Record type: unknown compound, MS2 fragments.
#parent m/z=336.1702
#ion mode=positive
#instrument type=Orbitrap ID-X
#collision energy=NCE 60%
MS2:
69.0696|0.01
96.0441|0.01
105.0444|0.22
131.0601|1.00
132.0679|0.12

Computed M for [M+H]+: 336.1702 - 1.0073 = 335.1629
18 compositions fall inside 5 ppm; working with C20H21N3O2 (-1.4 ppm; RDBE 12).
Sub-formulas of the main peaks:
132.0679 C8H8N2+, loss of C12H14NO2
131.0601 C8H7N2+, loss of C12H15NO2
Portions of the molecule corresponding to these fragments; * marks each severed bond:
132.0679 *Cc1cn2ccccc2n1
131.0601 *Cc1cn2ccccc2n1
The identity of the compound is O=C(Nc1cccc(OCc2cn3ccccc3n2)c1)C1CCCC1, formula C20H21N3O2.
Isomers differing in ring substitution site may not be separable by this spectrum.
